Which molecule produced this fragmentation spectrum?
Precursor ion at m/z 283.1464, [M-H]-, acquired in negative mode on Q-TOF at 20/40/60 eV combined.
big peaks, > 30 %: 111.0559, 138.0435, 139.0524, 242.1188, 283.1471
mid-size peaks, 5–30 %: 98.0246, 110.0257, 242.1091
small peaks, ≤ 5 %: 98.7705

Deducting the [M-H]- adduct from the precursor gives 283.1464 + 1.0073 = 284.1537 Da.
The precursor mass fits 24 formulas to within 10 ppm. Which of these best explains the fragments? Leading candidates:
C14H21FN2O3 +0.2 ppm, 99%
C17H20N2O2 +4.2 ppm, 99%
C12H21ClN6 +7.2 ppm, 94%
C12H20F4N2O +8.8 ppm, 78%
C10H17FN8O +9.6 ppm, 92%
Candidate C17H20N2O2 preferred (+4.2 ppm, RDBE 9); candidates such as C14H21FN2O3 achieve the same coverage only with more heteroatom kinds.
Subformula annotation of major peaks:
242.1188 C15H16NO2-, loss of acetonitrile (C2H3N)
242.1091 C14H14N2O2-, loss of C3H5
139.0524 C6H7N2O2-, loss of C11H12
138.0435 C6H6N2O2-, loss of C11H13
111.0559 C5H7N2O-, loss of C12H12O
110.0257 C5H4NO2-, loss of C12H15N
The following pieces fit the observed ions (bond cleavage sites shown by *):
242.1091 *c1ccccc1C(*)CC(=O)Nc1c(C)noc1C
139.0524 *C(=O)Nc1c(C)noc1C
138.0435 *C(=O)Nc1c(C)noc1C
111.0559 *Nc1c(C)noc1C
Spectrum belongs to N-(3,5-dimethyl-1,2-oxazol-4-yl)-2-(1,2,3,4-tetrahydronaphthalen-1-yl)acetamide (C17H20N2O2); structure given as Cc1noc(C)c1NC(=O)CC1CCCc2ccccc21.
